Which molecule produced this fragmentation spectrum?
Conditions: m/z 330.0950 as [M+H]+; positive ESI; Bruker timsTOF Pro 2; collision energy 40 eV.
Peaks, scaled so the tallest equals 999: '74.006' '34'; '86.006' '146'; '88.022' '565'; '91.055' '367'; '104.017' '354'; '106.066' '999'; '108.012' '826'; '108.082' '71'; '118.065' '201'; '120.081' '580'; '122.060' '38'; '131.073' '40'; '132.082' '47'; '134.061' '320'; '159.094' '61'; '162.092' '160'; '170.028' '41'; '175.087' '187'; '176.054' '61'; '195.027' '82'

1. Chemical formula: C13H19N3O3S2
2. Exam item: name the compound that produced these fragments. 3-(dimethylsulfamoyl)-N-(2-methylphenyl)-1,3-thiazolidine-4-carboxamide
3. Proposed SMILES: Cc1ccccc1NC(=O)C1CSCN1S(=O)(=O)N(C)C
